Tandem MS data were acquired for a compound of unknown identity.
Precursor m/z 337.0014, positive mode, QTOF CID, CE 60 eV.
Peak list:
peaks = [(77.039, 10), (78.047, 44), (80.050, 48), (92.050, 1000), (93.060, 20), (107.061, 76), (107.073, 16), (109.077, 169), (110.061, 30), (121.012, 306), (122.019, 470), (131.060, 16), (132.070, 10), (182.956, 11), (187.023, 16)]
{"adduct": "[M+H]+", "formula": "C14H13BrN2OS", "smiles": "O=C(CSc1ccc(Br)cc1)NCc1ccccn1"}
